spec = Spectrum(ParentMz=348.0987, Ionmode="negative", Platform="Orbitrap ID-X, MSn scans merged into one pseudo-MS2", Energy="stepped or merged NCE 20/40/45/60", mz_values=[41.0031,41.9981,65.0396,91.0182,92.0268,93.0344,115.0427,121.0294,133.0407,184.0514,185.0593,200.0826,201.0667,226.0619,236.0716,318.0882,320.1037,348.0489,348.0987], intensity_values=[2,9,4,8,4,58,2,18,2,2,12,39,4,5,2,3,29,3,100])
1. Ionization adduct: [M-H]-
2. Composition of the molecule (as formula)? C19H15N3O4
3. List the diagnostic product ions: 41.9981 = cyanate
4. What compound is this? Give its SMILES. Cn1nc(-c2ccc(NC(=O)c3ccc4c(c3)OCO4)cc2)ccc1=O
